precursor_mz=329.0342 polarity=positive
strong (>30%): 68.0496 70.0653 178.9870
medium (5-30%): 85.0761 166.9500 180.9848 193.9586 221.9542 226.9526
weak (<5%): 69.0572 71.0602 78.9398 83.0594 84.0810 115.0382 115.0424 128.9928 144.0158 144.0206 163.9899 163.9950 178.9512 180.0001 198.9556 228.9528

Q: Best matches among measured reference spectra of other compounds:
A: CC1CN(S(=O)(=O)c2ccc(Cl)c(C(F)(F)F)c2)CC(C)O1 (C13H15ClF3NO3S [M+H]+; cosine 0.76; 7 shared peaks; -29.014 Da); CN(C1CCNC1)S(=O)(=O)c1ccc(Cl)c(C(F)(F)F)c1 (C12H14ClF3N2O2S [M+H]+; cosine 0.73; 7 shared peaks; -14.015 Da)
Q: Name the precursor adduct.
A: [M+H]+
Q: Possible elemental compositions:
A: C15H9F4O2P (-2.2 ppm), C11H12ClF3N2O2S (+2.8 ppm), C13H13ClN2O4S (-4.7 ppm), C8H8ClF3N6O3 (-8.9 ppm); 111 CHNOPSFCl formulas within 10 ppm
Q: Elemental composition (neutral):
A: C11H12ClF3N2O2S
Q: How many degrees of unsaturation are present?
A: 5
Q: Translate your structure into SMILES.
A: O=S(=O)(NC1CCNC1)c1ccc(Cl)c(C(F)(F)F)c1
Q: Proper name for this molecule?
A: 4-chloro-N-(pyrrolidin-3-yl)-3-(trifluoromethyl)benzene-1-sulfonamide
Q: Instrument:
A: Bruker timsTOF Pro 2
Q: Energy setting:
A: 60 eV
Q: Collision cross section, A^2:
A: 170.7
